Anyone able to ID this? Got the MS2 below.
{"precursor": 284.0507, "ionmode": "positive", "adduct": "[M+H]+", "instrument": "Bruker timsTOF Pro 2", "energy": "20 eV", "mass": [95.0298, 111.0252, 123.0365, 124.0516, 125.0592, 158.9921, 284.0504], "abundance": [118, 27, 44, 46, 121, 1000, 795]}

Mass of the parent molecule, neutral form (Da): 283.0427. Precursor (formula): C11H11FN3O3S+. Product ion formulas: 158.9921 C6H4FO2S+; 95.0298 C6H4F+. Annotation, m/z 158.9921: C6H4FO2S+. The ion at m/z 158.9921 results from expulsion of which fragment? C5H7N3O. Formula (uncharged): C11H10FN3O3S. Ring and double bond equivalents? 8. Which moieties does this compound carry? sulfonamide, benzene ring, aryl fluoride. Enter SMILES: O=S(=O)(Nc1nnc(C2CC2)o1)c1ccccc1F.
